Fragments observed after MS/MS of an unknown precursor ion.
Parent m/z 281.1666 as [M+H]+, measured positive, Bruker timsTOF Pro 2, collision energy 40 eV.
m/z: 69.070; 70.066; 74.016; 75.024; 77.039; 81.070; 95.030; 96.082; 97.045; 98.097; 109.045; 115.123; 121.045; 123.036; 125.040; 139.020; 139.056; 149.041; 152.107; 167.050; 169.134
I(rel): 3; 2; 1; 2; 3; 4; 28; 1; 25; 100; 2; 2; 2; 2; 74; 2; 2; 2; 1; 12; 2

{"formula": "C15H21FN2O2", "smiles": "CC1CC(N)CCN1C(=O)CCOc1ccc(F)cc1"}
